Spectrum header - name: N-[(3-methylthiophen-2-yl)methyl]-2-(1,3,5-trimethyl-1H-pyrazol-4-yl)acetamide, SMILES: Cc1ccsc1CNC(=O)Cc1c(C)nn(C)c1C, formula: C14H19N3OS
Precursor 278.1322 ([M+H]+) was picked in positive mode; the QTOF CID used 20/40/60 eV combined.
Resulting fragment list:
111.0267: 1.00 "C6H7S+"
278.1329: 0.88 "C14H20N3OS+"
123.0922: 0.37 "C7H11N2+"
82.0653: 0.08
77.0386: 0.08
151.0873: 0.05 "C8H11N2O+"
180.1136: 0.04 "C9H14N3O+"
78.0459: 0.04
168.1135: 0.03 "C8H14N3O+"
67.0544: 0.03
85.0108: 0.02 "C4H5S+"
